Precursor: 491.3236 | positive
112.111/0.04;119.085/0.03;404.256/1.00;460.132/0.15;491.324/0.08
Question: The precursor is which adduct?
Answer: [M+H]+
Question: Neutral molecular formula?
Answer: C27H38N8O
Question: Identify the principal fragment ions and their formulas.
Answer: 404.256 C23H30N7+
Question: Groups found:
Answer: primary amine; tertiary amine; aniline nitrogen; benzene ring; morpholine; imidazole; pyrimidine
Question: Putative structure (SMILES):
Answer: NC1CCC(Nc2nc(Nc3ccc(CN4CCOCC4)cc3)c3ncn(C4CCCC4)c3n2)CC1
Question: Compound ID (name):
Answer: FLT3-IN-3
Question: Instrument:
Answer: Orbitrap ID-X
Question: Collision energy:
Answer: NCE 20
